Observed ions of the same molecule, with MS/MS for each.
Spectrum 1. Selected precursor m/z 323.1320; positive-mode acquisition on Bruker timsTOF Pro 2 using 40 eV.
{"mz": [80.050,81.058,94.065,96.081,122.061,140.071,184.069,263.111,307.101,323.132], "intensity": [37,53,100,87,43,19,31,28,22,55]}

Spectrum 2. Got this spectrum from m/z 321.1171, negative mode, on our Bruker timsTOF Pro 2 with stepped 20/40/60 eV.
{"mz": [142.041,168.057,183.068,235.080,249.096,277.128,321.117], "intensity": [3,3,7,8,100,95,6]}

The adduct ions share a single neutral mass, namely 322.1247 from 323.1320 as [M+H]+; 322.1244 from 321.1171 as [M-H]-.
1. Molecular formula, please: C15H16F2N4O2
2. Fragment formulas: from the [M+H]+ precursor, 307.101 C14H13F2N4O2+, 263.111 C13H13F2N4+
3. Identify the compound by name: 2-{2-[1-(2,2-difluoroethyl)-1H-pyrazol-4-yl]ethenyl}-4-(propan-2-yl)pyrimidine-5-carboxylic acid
4. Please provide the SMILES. CC(C)c1nc(C=Cc2cnn(CC(F)F)c2)ncc1C(=O)O
